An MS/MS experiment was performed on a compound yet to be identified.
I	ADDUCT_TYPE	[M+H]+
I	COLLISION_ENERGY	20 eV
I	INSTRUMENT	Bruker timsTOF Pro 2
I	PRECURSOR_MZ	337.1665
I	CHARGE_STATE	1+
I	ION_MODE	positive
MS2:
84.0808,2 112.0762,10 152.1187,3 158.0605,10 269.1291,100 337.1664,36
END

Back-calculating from [M+H]+, 337.1665 - 1.0073 yields a neutral mass of 336.1592 Da.
Even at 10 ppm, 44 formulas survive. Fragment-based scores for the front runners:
C12H20N10S -0.3 ppm, 100%
C13H26Cl2N6 -1.1 ppm, 100%
C19H20N4O2 +1.8 ppm, 100%
Tie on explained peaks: C19H20N4O2 vs C12H20N10S. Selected C19H20N4O2 at +1.8 ppm, RDBE 12.
Formulas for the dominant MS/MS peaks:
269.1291 C16H17N2O2+, loss of C3H4N2
158.0605 C10H8NO+, loss of C9H13N3O
152.1187 C8H14N3+, loss of C11H7NO2
112.0762 C6H10NO+, loss of C13H11N3O
Annotation: Cc1ccc(-c2cc(C(=O)N3CCCC3Cn3cccn3)on2)cc1, C19H20N4O2
